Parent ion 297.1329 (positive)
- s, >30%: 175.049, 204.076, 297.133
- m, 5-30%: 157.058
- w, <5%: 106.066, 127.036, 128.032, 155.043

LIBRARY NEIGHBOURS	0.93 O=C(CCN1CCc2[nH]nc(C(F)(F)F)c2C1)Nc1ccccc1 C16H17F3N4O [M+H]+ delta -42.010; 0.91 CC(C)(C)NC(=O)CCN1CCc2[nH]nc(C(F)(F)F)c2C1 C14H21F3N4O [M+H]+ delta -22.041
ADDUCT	[M+H]+
FORMULA	C14H15F3N4
GROUPS	tertiary amine, pyridine, pyrazole, trifluoromethyl
SMILES	FC(F)(F)c1n[nH]c2c1CN(CCc1ccccn1)CC2
INSTRUMENT	Bruker timsTOF Pro 2
COLLISION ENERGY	20/40/60 eV combined
CCS	163.5
